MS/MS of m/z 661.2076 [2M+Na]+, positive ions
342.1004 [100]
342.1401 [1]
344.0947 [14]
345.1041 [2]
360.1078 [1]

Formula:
C16H18ClN3O2
Instrument:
Bruker timsTOF Pro 2
Which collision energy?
60 eV
Collision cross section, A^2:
230.7
